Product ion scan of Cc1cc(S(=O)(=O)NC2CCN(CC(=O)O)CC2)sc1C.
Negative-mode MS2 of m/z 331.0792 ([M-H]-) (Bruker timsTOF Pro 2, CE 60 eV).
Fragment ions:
low abundance, <5% at m/z 63.962.
less abundant, 5-30% at m/z 70.996 / 96.004 / 190.000.
abundant, >30% at m/z 77.966 / 111.027.
